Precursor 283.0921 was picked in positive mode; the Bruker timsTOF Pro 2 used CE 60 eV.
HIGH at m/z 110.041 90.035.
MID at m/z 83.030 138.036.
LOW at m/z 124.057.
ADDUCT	[M+H]+
FORMULA	C13H15FN2O2S
SMILES	CC(=O)Nc1cc(C(=O)N2CCSCC2)ccc1F
